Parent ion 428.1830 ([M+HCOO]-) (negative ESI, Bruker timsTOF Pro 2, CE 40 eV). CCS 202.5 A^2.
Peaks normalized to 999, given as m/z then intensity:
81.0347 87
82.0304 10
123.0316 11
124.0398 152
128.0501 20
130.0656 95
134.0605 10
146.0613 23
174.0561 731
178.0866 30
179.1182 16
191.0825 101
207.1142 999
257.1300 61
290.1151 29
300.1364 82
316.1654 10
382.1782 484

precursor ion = C22H26N3O6-
fragments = 382.1782 C21H24N3O4-, 300.1364 C16H18N3O3-, 207.1142 C11H15N2O2-, 191.0825 C10H11N2O2-, 174.0561 C10H8NO2-, 130.0656 C9H8N-, 124.0398 C6H6NO2-, 81.0347 C5H5O-
formula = C21H25N3O4
rdbe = 11
smiles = Cc1ccccc1C(=O)NCC(=O)N1CCC(NC(=O)c2ccoc2C)CC1
